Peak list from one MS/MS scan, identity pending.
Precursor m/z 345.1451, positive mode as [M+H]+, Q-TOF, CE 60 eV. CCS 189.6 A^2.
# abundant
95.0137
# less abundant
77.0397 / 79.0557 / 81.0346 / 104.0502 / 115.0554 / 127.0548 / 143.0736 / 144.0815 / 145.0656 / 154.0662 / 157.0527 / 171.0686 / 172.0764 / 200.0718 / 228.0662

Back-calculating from [M+H]+, 345.1451 - 1.0073 yields a neutral mass of 344.1378 Da.
Candidate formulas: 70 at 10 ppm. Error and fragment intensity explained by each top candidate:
C11H20N8O3S -0.2 ppm, 93%
C18H20N2O5 +1.7 ppm, 100%
C16H22F2N2O2S +2.4 ppm, 90%
C11H18ClFN10 -3.0 ppm, 89%
C16H17FN6O2 -5.5 ppm, 100%
Parsimony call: C18H20N2O5 (+1.7 ppm, RDBE 10) beats C16H17FN6O2, which covers the fragments equally but needs more heteroatom kinds.
Key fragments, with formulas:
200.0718 C12H10NO2+, loss of C6H11NO3
172.0764 C11H10NO+, loss of C7H11NO4
144.0815 C10H10N+, loss of C8H11NO5
95.0137 C5H3O2+, loss of C13H18N2O3
77.0397 C6H5+, loss of C12H16N2O5; phenyl
Q: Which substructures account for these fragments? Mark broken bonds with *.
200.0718 *c1ccc(C)c(NC(=O)c2ccco2)c1
95.0137 *C(=O)c1ccco1
Identified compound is propan-2-yl 2-{[3-(furan-2-amido)-4-methylphenyl]formamido}acetate; C18H20N2O5; Cc1ccc(C(=O)NCC(=O)OC(C)C)cc1NC(=O)c1ccco1
